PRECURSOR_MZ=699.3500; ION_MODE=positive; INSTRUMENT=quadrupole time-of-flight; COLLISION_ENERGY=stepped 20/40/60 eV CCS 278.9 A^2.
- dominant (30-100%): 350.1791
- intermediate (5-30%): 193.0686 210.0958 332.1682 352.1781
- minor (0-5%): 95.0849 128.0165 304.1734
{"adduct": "[2M+H]+", "formula": "C19H27NO3S", "fragments": "350.1791 C19H28NO3S+; 332.1682 C19H26NO2S+; 304.1734 C18H26NOS+; 210.0958 C11H16NOS+; 193.0686 C11H13OS+", "smiles": "O=C(NC1CCCC(C(=O)O)CC1)c1csc(C2CCCCC2)c1"}
